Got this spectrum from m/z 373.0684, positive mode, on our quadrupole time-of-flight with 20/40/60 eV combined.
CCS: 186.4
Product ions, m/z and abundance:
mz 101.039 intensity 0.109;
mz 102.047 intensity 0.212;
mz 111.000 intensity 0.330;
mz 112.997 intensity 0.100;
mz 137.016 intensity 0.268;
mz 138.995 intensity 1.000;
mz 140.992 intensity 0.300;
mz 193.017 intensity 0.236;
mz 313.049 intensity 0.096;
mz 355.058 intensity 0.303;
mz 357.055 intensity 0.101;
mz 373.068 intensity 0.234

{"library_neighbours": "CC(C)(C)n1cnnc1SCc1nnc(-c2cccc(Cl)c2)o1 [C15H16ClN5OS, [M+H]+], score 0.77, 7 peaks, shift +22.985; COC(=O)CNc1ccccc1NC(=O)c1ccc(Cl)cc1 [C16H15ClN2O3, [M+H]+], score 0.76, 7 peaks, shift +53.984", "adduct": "[M+H]+", "formula": "C15H12ClF3N4O2", "fragments": "355.058 C15H11ClF3N4O+; 313.049 C15H10ClN4O2+", "neutral_losses": "H2O (water) to 355.058", "smiles": "OCCc1cn(Cc2nnc(-c3cccc(Cl)c3)o2)nc1C(F)(F)F"}
